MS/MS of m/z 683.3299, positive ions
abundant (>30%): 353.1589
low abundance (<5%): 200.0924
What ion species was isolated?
[2M+Na]+
Neutral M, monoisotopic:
330.1692
Which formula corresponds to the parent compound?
C17H22N4O3
Determine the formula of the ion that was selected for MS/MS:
C34H44N8NaO6+
Fragment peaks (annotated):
353.1589 C17H22N4NaO3+
Instrument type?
Bruker timsTOF Pro 2
Energy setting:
20/40/60 eV combined
Collision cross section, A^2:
269.1
